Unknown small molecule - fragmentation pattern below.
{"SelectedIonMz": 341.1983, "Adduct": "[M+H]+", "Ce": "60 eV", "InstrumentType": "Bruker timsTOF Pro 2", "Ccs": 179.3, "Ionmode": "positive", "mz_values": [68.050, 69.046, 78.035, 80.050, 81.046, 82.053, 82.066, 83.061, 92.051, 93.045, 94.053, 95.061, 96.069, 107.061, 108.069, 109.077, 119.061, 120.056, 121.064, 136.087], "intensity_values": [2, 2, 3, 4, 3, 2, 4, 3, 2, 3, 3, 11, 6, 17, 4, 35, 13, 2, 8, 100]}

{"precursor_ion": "C19H25N4O2+", "formula": "C19H24N4O2", "groups": "tertiary amine; aniline nitrogen; benzene ring; pyrrolidine; pyrimidine", "smiles": "c12c(cccc1C1CCCN1Cc1cnc(N(C)C)nc1)OCCO2"}
